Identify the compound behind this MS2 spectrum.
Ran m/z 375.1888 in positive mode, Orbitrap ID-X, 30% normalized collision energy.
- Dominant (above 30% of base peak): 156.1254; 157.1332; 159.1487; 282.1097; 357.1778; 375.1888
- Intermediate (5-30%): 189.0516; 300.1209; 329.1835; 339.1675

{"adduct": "[M+H]+", "neutral_losses": "H2O (water) to 357.1778", "formula": "C18H25F3N2O3", "smiles": "CC(O)CN1CCN(C(=O)C(C)(O)c2ccccc2C(F)(F)F)CC1C"}
